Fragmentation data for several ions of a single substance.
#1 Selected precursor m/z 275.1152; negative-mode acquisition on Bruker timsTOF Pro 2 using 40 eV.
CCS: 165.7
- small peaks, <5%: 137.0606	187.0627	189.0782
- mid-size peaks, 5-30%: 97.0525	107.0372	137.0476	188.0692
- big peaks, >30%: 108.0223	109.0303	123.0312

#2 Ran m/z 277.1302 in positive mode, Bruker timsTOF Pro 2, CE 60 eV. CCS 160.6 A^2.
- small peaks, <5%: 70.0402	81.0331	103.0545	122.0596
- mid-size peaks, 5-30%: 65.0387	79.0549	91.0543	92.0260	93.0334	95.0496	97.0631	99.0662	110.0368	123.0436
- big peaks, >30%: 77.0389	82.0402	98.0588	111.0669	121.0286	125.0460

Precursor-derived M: 276.1225 from 275.1152 as [M-H]-, 276.1229 from 277.1302 as [M+H]+.
1. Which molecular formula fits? C13H16N4O3
2. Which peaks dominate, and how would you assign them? from the [M-H]- precursor, 137.0476 C5H5N4O-; 123.0312 C4H3N4O-; 109.0303 C6H5O2-; 108.0223 C4H2N3O-; 107.0372 C4H3N4-
3. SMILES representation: c1cccc(OCC)c1OCC(=O)Nc1n[nH]c(C)n1
